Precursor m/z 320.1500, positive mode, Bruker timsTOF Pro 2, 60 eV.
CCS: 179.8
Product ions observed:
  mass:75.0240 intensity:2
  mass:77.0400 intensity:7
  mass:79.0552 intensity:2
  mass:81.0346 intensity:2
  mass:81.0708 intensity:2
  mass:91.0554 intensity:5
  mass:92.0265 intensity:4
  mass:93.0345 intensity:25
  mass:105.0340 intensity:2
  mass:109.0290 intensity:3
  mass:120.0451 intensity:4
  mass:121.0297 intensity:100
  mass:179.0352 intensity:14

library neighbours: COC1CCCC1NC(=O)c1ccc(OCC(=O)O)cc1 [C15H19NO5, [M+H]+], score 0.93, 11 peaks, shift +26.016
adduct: [M+H]+
neutral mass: 319.1420
candidate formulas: C17H21NO5 (+2.4 ppm), C10H19ClFN9 (-2.7 ppm), C12H22ClF4N3 (-3.5 ppm), C14H25NO5S (-8.2 ppm); 32 CHNOPSFCl formulas within 10 ppm
formula: C17H21NO5
fragments: 179.0352 C9H7O4+, 121.0297 C7H5O2+, 120.0451 C7H6NO+, 109.0290 C6H5O2+, 93.0345 C6H5O+, 92.0265 C6H4O+, 91.0554 C7H7+, 77.0400 C6H5+
diagnostic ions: 77.0400 = phenyl
smiles: CC1(NC(=O)c2ccc(OCC(=O)O)cc2)CCOC1C1CC1
name: 2-{4-[(2-cyclopropyl-3-methyloxolan-3-yl)carbamoyl]phenoxy}acetic acid
